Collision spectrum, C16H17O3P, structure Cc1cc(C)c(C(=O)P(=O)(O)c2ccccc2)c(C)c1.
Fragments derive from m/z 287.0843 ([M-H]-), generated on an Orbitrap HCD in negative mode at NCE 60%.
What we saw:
<pre>
[62.964, 31] O2P-
[119.086, 100]
[163.076, 18]
</pre>
